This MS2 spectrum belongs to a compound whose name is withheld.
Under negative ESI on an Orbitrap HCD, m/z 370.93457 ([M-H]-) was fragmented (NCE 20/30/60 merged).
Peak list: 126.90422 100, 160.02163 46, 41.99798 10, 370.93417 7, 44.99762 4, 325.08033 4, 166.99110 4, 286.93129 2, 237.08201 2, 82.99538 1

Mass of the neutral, [M-H]- basis: 370.93457 + 1.0073 = 371.9418 Da
Allowing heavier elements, C12H9IN2O2S fits at -3.0 ppm (RDBE 9).
Fragment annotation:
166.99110 C6H3N2O2S-, loss of C6H5I
126.90422 I-, loss of C12H8N2O2S; iodide
41.99798 CNO-, loss of C11H8INOS; cyanate
The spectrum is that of 2-iodo-N'-(2-thienylcarbonyl)benzohydrazide, C12H9IN2O2S, SMILES O=C(NNC(=O)c1ccccc1I)c1cccs1.
